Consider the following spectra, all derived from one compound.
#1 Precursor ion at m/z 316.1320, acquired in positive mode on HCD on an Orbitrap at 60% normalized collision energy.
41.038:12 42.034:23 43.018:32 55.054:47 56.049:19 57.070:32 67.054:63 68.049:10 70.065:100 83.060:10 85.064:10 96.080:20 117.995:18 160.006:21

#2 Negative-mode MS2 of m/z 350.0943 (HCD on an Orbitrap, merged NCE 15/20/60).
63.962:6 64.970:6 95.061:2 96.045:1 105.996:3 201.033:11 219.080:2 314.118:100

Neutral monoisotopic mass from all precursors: 315.1247 from 316.1320 as [M+H]+, 315.1249 from 350.0943 as [M+Cl]-.
- Formula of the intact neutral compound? C13H21N3O4S
- Dominant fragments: from the [M+Cl]- precursor, 314.118 C13H20N3O4S-, 64.970 HO2S-, 63.962 O2S-
- Tentative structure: Cc1noc(C)c1S(=O)(=O)NC1CN(C2CCOCC2)C1
